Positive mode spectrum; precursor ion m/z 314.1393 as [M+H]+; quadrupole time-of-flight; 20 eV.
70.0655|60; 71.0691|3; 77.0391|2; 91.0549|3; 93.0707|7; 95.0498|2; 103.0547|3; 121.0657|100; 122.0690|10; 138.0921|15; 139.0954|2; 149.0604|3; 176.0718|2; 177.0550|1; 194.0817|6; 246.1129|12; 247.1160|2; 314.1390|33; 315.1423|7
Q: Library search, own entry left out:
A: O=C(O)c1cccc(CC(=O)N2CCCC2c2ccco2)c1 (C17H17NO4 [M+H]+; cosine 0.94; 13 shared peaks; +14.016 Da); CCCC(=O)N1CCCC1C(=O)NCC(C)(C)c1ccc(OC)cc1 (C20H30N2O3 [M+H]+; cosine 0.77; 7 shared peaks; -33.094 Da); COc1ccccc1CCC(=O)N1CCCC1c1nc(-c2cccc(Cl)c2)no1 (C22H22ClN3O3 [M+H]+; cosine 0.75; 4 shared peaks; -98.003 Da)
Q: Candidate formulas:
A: C12H25Cl2N3O2 (-1.1 ppm), C9H21FN5O4P (+1.6 ppm), C18H19NO4 (+2.0 ppm), C9H24N5O3PS (-5.5 ppm); 37 CHNOPSFCl formulas within 10 ppm
Q: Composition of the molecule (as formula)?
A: C18H19NO4
Q: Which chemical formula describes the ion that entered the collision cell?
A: C18H20NO4+
Q: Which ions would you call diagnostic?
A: 91.0549 = benzyl/tropylium; 77.0391 = phenyl; 70.0655 = pyrrolinium (proline/pyrrolidine immonium)
Q: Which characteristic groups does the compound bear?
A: carboxylic acid; amide; benzene ring; pyrrolidine; furan
Q: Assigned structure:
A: O=C(O)c1ccc(CCC(=O)N2CCCC2c2ccco2)cc1
Q: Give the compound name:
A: 4-{3-[2-(furan-2-yl)pyrrolidin-1-yl]-3-oxopropyl}benzoic acid
